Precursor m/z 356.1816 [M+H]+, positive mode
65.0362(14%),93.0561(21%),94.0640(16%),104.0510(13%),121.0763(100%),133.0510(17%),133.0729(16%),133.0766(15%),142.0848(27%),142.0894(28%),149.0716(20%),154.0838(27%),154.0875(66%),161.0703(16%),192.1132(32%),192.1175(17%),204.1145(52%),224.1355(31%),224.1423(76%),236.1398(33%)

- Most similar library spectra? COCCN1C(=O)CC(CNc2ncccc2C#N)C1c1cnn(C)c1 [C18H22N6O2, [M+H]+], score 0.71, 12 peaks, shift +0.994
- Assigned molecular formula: C17H21N7O2
- PRECURSOR_FORMULA: C17H22N7O2+
- Major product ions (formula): 204.1145 C11H14N3O+, 154.0875 C8H12NO2+, 121.0763 C7H9N2+
- Molecular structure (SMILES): COCCN1C(=O)CC(CNc2cnc(C#N)cn2)C1c1cnn(C)c1
- Instrument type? Bruker timsTOF Pro 2
- Collision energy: stepped 20/40/60 eV
- CCS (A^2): 187.9
